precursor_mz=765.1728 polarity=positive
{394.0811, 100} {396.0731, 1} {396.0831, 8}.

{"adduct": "[2M+Na]+", "neutral_mass": "371.0915", "formula": "C16H16F3N3O2S", "instrument": "Bruker timsTOF Pro 2", "collision_energy": "40 eV", "ccs": "264.4"}
